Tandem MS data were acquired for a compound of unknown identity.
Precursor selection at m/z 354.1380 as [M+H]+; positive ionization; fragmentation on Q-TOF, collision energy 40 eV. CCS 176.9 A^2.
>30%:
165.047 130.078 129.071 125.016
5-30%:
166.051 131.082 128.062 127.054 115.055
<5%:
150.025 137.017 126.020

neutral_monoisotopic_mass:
353.1295
Write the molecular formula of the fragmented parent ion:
C20H21ClN3O+
Product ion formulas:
165.047 C10H10Cl+, 130.078 C10H10+, 129.071 C10H9+
Annotate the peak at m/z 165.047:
C10H10Cl+
Precursor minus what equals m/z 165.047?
C10H11N3O
Marker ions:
125.016 = chlorobenzyl
What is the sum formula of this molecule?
C20H20ClN3O
Unsaturation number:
12
Q: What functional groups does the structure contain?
secondary amine, benzene ring, pyridine, pyrimidine, aryl chloride
Assigned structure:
Cc1cccn2c(=O)cc(CNC(c3ccc(Cl)cc3)C3CC3)nc12
